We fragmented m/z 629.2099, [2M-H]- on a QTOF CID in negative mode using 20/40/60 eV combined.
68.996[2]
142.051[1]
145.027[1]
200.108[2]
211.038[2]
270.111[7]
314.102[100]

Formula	C15H16F3NO3
Rdbe	7
Smiles	CC(C(=O)O)N(C)C(=O)C1CC1c1ccccc1C(F)(F)F
